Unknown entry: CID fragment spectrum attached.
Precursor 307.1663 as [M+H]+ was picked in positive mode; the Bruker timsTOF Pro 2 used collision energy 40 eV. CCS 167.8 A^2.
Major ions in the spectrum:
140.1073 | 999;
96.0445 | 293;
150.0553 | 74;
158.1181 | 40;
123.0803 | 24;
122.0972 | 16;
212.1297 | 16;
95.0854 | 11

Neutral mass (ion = [M+H]+): 307.1663 - 1.0073 = 306.1590 Da.
With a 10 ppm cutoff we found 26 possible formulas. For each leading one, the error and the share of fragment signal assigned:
C13H23FN2O5 -0.2 ppm, 95%
C9H22N8O2S +1.2 ppm, 95%
C16H22N2O4 +3.5 ppm, 100%
C10H23N6O3P +6.9 ppm, 95%
C13H26N2O4S -7.5 ppm, 95%
Fragment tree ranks C16H22N2O4 first (+3.5 ppm, RDBE 7).
The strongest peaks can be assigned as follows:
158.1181 C8H16NO2+, loss of C8H7NO2
150.0553 C8H8NO2+, loss of C8H15NO2
140.1073 C8H14NO+, loss of C8H9NO3
96.0445 C5H6NO+, loss of C11H17NO3
Fragmentation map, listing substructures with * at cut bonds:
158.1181 *N1CCCCC1CCC(=O)O
150.0553 *C(=O)CCn1ccccc1=O
96.0445 *n1ccccc1=O
The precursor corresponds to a C16H22N2O4 species with structure O=C(O)CCC1CCCCN1C(=O)CCn1ccccc1=O.
The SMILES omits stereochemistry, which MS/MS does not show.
